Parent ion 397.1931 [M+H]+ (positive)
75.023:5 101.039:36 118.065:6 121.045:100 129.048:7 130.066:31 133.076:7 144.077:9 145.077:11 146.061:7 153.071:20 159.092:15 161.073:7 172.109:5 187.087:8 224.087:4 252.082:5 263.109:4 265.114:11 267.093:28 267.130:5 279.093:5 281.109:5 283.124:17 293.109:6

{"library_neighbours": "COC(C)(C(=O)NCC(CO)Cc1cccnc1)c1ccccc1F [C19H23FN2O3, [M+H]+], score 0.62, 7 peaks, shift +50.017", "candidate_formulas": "C14H28N4O9 (+0.5 ppm), C23H25FN2O3 (+2.3 ppm), C16H33N2O5PS (+2.6 ppm); 90 CHNOPSFCl formulas within 10 ppm", "formula": "C23H25FN2O3", "smiles": "COC(C)(C(=O)Nc1ccc2c(c1)CCC(=O)N2CC1CC1)c1ccccc1F", "name": "N-[1-(cyclopropylmethyl)-2-oxo-1,2,3,4-tetrahydroquinolin-6-yl]-2-(2-fluorophenyl)-2-methoxypropanamide", "instrument": "Bruker timsTOF Pro 2", "collision_energy": "60 eV", "ccs": "205.4"}
